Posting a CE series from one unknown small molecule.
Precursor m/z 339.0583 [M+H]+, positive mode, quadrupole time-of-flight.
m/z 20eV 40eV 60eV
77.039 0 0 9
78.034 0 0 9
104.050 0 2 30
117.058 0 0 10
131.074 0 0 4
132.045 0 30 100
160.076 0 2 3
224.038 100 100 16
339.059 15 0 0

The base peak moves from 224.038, C10H10NO3S+, at the lowest energy to 132.045, C8H6NO+, at the highest.
1. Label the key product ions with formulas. 224.038 C10H10NO3S+; 132.045 C8H6NO+; 104.050 C7H6N+
2. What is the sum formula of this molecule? C13H14N4O3S2
3. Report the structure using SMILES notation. Cc1nnc(NC(=O)c2ccc(N3CCCS3(=O)=O)cc2)s1
